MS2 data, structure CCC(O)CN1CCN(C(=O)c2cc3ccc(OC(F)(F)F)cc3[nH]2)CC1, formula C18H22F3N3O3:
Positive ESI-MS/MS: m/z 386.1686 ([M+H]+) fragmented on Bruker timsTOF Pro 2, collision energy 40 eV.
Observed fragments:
[98.097,3] C6H12N+, [99.092,3] C5H11N2+, [112.113,3] C7H14N+,
[141.139,26] C8H17N2+, [159.150,55] C8H19N2O+, [173.022,6],
[200.033,8] C9H5F3NO+, [228.027,100] C10H5F3NO2+, [271.070,9] C12H10F3N2O2+,
[297.086,10] C14H12F3N2O2+, [343.128,4] C16H18F3N2O3+
CCS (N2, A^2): 198.7
